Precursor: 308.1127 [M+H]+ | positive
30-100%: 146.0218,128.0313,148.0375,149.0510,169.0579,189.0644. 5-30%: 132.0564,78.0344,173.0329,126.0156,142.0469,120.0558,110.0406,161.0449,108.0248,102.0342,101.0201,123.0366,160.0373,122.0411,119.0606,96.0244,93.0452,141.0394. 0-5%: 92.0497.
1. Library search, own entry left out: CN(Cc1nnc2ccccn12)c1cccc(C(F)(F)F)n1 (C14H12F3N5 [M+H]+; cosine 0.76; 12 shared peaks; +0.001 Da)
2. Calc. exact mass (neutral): 307.1045
3. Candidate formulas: C14H12F3N5 (+3.1 ppm), C12H18FNO7 (-4.3 ppm), C13H16F3NO4 (+7.4 ppm), C10H21Cl2F2N3O (+8.0 ppm), C11H13N7O4 (+8.2 ppm); 38 CHNOPSFCl formulas within 10 ppm
4. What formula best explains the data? C14H12F3N5
5. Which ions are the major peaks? 169.0579 C8H7F2N2+, 149.0510 C8H6FN2+, 148.0375 C6H5F3N+, 146.0218 C6H3F3N+, 128.0313 C6H4F2N+
6. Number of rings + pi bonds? 10
7. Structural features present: pyridine; trifluoromethyl
8. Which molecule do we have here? N-methyl-N-({[1,2,4]triazolo[4,3-a]pyridin-3-yl}methyl)-3-(trifluoromethyl)pyridin-2-amine
9. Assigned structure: CN(Cc1nnc2ccccn12)c1ncccc1C(F)(F)F
10. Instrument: Bruker timsTOF Pro 2
11. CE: 60 eV
12. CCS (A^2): 160.4
